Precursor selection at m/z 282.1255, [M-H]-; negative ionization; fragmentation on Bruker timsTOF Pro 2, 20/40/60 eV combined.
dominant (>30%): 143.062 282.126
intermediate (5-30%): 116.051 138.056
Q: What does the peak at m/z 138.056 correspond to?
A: C7H8NO2-
Q: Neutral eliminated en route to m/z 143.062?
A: C7H9NO2
Q: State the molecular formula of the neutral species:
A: C16H17N3O2
Q: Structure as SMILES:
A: CC1(C(=O)NCC(=O)Nc2cnc3ccccc3c2)CC1
